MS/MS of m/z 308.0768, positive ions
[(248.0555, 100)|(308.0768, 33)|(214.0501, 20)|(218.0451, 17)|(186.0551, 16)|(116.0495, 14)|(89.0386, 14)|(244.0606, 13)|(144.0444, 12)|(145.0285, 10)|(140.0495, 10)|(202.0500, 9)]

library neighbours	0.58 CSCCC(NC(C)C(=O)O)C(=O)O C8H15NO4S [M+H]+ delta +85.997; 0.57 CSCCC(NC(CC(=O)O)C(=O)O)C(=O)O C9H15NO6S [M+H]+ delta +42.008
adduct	[M+H]+
neutral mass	307.0692
candidate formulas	C14H13NO7 (+1.0 ppm), C11H14FNO8 (-2.7 ppm), C13H8F3N5O (+4.7 ppm); 27 CHNOPSFCl formulas within 5 ppm
formula	C14H13NO7
precursor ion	C14H14NO7+
rdbe	9
class	Quinolines and derivatives / Benzoquinolines
np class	Alkaloids / Tyrosine alkaloids / Amarylidaceae alkaloids
name	Narciclasine
smiles	O=C1NC2C(=CC(O)C(O)C2O)c2cc3c(c(O)c21)OCO3
instrument	Orbitrap ID-X, MSn scans merged into one pseudo-MS2
collision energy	merged NCE 20/40/45/60
